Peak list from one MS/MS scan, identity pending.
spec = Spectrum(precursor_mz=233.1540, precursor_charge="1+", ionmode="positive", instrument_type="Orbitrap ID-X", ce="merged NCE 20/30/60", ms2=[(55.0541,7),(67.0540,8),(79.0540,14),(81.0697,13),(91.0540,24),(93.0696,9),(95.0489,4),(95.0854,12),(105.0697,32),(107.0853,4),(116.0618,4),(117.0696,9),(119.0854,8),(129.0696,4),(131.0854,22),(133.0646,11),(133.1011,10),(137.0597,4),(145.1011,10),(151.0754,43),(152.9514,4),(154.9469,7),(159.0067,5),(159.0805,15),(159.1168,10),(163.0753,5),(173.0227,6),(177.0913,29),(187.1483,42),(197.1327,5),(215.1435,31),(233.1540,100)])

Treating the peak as [M+H]+ leaves a neutral of 233.1540 - 1.0073 = 232.1467 Da.
3 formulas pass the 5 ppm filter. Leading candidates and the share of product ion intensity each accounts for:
C8H20N6S -1.3 ppm, 36%
C15H20O2 +1.7 ppm, 93%
C12H21FO3 -3.2 ppm, 28%
Result: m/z 187.1483 explained (C14H19+, C15H20O2); not explained (C8H20N6S).
Best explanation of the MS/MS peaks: C15H20O2 (+1.7 ppm, RDBE 6).
Formulas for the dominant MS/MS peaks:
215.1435 C15H19O+, loss of water (H2O)
187.1483 C14H19+, loss of formic acid (or H2O + CO) (CH2O2)
177.0913 C11H13O2+, loss of C4H8
159.0805 C11H11O+, loss of C4H10O
151.0754 C9H11O2+, loss of C6H10
131.0854 C10H11+, loss of C5H10O2
105.0697 C8H9+, loss of C7H12O2
91.0540 C7H7+, loss of C8H14O2
79.0540 C6H7+, loss of C9H14O2
These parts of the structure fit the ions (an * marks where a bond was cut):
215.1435 *C(=O)C(C)=C1CC2C(=C)CCCC2(C)CC1*
187.1483 *C(C)=C1CC2C(=C)CCCC2(C)CC1*
177.0913 *CC1(C)CC2OC(=O)C(C)=C2CC1*
105.0697 *C1C(=C)CCCC1(*)C
Which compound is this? Atractylenolide II, C15H20O2, SMILES C=C1CCCC2(C)CC3OC(=O)C(C)=C3CC12.
Biosynthetic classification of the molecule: Terpenoids / Sesquiterpenoids / Eudesmane sesquiterpenoids
Which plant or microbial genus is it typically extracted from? Atractylodes
